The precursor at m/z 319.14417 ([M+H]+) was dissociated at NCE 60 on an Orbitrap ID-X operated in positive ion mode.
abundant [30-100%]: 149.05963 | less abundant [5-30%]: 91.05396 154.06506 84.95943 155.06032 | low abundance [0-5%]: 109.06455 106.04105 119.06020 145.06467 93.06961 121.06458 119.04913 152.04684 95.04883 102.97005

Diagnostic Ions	91.05396 = benzyl/tropylium
Formula	C20H18N2O2
Rdbe	13
Smiles	COc1cc(C)ccc1C(=O)NN=Cc1cccc2ccccc12
Name	2-methoxy-4-methyl-N'-(1-naphthylmethylene)benzohydrazide
